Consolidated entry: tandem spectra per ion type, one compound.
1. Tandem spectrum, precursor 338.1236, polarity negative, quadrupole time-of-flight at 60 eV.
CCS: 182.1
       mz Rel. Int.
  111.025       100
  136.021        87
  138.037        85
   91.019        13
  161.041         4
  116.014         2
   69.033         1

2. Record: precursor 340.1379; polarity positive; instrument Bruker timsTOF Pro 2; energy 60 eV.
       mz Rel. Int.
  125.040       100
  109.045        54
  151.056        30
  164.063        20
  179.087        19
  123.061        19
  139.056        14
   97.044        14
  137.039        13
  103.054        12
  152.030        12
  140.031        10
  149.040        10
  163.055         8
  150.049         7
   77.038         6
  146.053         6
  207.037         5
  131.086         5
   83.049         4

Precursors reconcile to 339.1309 from 338.1236 as [M-H]-, 339.1306 from 340.1379 as [M+H]+.
1. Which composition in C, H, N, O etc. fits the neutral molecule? C17H22FNO3S
2. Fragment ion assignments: from the [M-H]- precursor, 161.041 C10H6FO-, 138.037 C7H5FNO-, 136.021 C7H3FNO-, 111.025 C6H4FO-, 91.019 C6H3O-
3. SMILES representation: CC1(C)CC(NC(=O)C2(O)CCSCC2)c2ccc(F)cc2O1
